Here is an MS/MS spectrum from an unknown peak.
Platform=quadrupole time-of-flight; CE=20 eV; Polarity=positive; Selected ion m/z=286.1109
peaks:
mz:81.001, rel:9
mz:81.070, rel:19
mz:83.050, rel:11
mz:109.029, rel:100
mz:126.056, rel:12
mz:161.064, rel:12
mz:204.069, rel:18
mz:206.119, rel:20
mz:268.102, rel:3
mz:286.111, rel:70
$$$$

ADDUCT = [M+H]+
NEUTRAL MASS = 285.1035
PRECURSOR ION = C13H20NO4S+
FRAGMENTS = 206.119 C12H16NO2+; 109.029 C6H5O2+; 81.070 C6H9+
FORMULA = C13H19NO4S
RDBE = 5
GROUPS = amide; furan
SMILES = Cc1ccc(C(=O)NC2CCCCC2S(C)(=O)=O)o1
NAME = N-[(1R,2R)-2-methanesulfonylcyclohexyl]-5-methylfuran-2-carboxamide
